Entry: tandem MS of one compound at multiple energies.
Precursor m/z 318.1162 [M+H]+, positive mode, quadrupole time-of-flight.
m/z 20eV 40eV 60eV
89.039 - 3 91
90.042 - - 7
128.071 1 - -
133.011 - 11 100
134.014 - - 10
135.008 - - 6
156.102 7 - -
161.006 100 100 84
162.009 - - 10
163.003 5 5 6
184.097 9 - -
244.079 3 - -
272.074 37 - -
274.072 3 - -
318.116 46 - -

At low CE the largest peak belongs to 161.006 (C9H5OS+); by high CE, 133.011 (C8H5S+) is largest.
1. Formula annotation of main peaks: 272.074 C15H14NO2S+, 161.006 C9H5OS+, 133.011 C8H5S+
2. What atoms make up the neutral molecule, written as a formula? C17H19NO3S
3. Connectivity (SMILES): CCOC(=O)C1CCCN(C(=O)c2cc3ccccc3s2)C1
